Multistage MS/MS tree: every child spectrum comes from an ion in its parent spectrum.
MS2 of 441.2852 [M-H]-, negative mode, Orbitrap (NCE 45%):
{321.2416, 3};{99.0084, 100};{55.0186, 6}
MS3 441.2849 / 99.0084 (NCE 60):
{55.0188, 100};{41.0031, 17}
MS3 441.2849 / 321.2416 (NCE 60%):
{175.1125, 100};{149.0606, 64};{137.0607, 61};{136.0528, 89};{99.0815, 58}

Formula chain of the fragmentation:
C24H41O7-, minus C20H38O4 gives C4H3O3-
C24H41O7-, minus C4H8O4 gives C20H33O3-
Top-ranked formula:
C24H42O7
Structural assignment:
CC(CCOC(=O)CCC(=O)O)CCC1(C)C(C)CCC2(C)C1CC(O)C(O)C2(C)O
